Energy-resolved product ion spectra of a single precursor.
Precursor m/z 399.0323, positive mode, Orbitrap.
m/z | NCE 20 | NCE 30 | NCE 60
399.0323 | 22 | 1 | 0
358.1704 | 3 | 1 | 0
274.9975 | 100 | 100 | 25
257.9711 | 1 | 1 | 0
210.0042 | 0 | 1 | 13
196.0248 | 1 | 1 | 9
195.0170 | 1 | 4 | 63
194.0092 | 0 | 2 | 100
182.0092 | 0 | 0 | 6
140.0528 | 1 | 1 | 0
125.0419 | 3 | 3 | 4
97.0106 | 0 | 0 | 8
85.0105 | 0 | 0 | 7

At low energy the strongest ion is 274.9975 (C9H11N2O2S3+), but at high energy 194.0092 (C9H8NS2+) outgrows it.
Precursor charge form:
[M+H]+
Best-fit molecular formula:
C16H18N2O2S4
Putative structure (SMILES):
CCc1csc(-c2ccc(S(=O)(=O)NC(CC)c3cccs3)s2)n1
Best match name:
5-(4-ETHYL-1,3-THIAZOL-2-YL)-N-[1-(THIOPHEN-2-YL)PROPYL]THIOPHENE-2-SULFONAMIDE
